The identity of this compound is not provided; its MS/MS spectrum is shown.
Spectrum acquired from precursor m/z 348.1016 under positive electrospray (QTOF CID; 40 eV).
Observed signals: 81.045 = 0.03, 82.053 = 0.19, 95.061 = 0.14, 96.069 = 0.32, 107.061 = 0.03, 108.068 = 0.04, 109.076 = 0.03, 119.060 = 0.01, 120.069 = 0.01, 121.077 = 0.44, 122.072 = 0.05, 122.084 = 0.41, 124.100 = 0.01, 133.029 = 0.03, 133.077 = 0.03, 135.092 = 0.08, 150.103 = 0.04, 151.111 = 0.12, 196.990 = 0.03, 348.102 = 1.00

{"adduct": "[M+H]+", "formula": "C16H17N3O4S", "smiles": "O=C1OCc2ccc(S(=O)(=O)NCC3CCc4nccn4C3)cc21"}
